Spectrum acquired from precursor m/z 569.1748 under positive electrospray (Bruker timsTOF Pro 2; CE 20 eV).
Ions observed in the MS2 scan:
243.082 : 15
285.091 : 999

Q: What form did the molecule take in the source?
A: [2M+H]+
Q: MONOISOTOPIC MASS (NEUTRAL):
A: 284.0831
Q: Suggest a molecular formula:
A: C12H16N2O4S
